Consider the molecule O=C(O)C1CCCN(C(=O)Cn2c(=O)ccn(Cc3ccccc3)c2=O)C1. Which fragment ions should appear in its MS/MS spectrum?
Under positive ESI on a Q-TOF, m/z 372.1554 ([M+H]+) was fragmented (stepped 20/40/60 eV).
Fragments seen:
high (over 30%) | 91.055, 215.083, 243.077
mid (5 to 30%) | 120.082, 130.087, 372.156
low (up to 5%) | 96.009
